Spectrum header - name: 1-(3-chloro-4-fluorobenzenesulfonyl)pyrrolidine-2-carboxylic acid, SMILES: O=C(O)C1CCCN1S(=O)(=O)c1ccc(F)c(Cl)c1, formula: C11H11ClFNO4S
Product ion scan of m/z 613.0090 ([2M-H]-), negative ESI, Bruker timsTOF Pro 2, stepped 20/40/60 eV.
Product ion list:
strong (>30%): 192.9527
medium (5-30%): 128.9907 192.9601
weak (<5%): 129.0021
CCS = 219.8
